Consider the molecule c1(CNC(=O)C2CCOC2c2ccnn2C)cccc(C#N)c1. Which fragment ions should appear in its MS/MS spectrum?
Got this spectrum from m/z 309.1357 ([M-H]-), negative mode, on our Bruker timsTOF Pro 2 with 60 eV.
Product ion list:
81.046,6 102.036,100 105.048,4 106.054,40 119.063,3 121.078,3 123.056,2 131.062,3 140.050,17
